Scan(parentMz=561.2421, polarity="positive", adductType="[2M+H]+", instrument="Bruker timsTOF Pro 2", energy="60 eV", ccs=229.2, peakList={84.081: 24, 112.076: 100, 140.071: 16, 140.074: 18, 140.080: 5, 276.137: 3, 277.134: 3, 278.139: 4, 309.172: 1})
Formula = C12H16N4O4
Smiles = N1(CC(=O)Nc2cnn(CC(=O)O)c2)CCCCC1=O
